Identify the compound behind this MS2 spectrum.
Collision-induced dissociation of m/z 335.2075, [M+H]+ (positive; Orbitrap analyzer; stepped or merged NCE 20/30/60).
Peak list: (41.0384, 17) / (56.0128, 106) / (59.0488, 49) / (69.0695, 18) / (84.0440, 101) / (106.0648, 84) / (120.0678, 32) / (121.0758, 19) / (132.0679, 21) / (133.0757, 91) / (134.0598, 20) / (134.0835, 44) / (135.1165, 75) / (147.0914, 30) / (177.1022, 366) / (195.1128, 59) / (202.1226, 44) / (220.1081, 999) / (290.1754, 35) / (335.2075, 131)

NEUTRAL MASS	334.2005
PRECURSOR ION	C17H27N4O3+
FRAGMENTS	220.1081 C11H14N3O2+; 177.1022 C10H13N2O+; 134.0835 C8H10N2+; 133.0757 C8H9N2+; 106.0648 C7H8N+; 84.0440 C4H6NO+; 59.0488 C3H7O+; 56.0128 C2H2NO+
FORMULA	C17H26N4O3
RDBE	7
GROUPS	aniline nitrogen; urea; pyridine; morpholine
SMILES	CC1CN(C(=O)NCc2cccc(N3CCOCC3)n2)C(C)CO1
